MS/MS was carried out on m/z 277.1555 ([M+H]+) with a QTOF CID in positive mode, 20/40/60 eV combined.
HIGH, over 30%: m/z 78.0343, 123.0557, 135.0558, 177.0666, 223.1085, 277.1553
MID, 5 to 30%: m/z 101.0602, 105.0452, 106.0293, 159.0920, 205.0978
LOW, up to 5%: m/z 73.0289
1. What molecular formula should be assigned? C15H20N2O3
2. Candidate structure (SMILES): CCOC(=O)CCN(CC1CC1)C(=O)c1ccccn1
